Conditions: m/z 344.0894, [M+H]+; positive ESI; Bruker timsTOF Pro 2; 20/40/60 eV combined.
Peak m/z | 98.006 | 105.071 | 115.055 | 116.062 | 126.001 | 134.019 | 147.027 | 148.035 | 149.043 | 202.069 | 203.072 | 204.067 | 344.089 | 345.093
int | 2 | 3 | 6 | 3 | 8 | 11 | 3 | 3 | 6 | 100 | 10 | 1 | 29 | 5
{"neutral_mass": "343.0813", "precursor_ion": "C17H18N3OS2+", "fragments": "202.069 C12H12NS+; 126.001 C5H4NOS+", "formula": "C17H17N3OS2", "smiles": "Cc1ncsc1C(=O)NCCc1nc(-c2ccccc2)c(C)s1"}
